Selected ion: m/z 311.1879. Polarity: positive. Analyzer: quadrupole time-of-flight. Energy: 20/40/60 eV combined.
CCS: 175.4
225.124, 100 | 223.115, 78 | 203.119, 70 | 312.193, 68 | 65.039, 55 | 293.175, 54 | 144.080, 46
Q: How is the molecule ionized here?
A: [M+H]+
Q: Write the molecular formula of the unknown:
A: C18H22N4O
Q: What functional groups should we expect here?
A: amide; pyridine; pyrrolidine
Q: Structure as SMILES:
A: C1CCN(C(=O)c2cccc(C)n2)C1CNc1cccc(C)n1
